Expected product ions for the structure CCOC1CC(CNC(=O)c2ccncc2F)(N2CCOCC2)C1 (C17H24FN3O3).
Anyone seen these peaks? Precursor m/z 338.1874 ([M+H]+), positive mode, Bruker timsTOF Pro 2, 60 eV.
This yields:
mz <- c(69.015, 76.019, 82.066, 83.050, 88.077, 96.025, 98.061, 124.020)
y <- c(84, 161, 79, 58, 61, 918, 30, 999)
Collision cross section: 180.0
